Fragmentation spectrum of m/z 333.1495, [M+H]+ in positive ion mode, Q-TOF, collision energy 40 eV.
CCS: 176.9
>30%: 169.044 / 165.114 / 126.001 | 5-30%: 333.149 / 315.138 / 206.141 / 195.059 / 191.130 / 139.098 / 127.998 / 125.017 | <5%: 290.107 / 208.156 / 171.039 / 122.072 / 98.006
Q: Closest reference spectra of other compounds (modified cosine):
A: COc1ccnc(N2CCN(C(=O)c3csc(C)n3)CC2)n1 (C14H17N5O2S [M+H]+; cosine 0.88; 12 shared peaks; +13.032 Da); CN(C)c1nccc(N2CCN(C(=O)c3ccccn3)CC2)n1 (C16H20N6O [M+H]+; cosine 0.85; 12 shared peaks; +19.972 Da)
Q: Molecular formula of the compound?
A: C15H20N6OS
Q: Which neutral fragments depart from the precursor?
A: H2O (water) to 315.138
Q: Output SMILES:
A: Cc1nc(C(=O)N2CCN(c3ccnc(N(C)C)n3)CC2)cs1
Q: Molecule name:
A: N,N-dimethyl-4-[4-(2-methyl-1,3-thiazole-4-carbonyl)piperazin-1-yl]pyrimidin-2-amine
